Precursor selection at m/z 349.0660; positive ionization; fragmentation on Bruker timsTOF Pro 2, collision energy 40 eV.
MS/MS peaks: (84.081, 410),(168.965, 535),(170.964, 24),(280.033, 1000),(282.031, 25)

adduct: [M+H]+
neutral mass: 348.0586
precursor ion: C15H18BrN4O+
fragments: 280.033 C13H15BrNO+; 168.965 C7H6Br+; 84.081 C5H10N+
formula: C15H17BrN4O
rdbe: 9
groups: amide; benzene ring; pyrrolidine; aryl bromide
smiles: n1ccn(CC2CCCN2C(=O)Cc2ccccc2Br)n1
